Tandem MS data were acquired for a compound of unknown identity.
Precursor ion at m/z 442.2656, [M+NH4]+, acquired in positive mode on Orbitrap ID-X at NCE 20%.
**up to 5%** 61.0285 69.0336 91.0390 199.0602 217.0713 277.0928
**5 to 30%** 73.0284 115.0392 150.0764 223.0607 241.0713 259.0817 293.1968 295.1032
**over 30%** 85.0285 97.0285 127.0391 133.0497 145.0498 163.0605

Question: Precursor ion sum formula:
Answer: C19H40NO10+
Question: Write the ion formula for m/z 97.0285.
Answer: C5H5O2+
Question: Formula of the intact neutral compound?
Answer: C19H36O10
Question: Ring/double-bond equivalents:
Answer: 2
Question: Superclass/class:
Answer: Fatty acyl glycosides
Question: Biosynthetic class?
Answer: Fatty acids / Fatty acyl glycosides / Fatty acyl glycosides of mono- and disaccharides
Question: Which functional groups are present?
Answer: alcohol; glycoside; long alkyl chain
Question: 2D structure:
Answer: CCCCCCCCOC1OC(COC2OCC(O)C(O)C2O)C(O)C(O)C1O
Question: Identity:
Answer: (2R,3R,4S,5S,6R)-2-octoxy-6-[[(2S,3R,4S,5R)-3,4,5-trihydroxyoxan-2-yl]oxymethyl]oxane-3,4,5-triol
Question: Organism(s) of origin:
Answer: Rhodiola sacra, Rhodiola quadrifida, among others
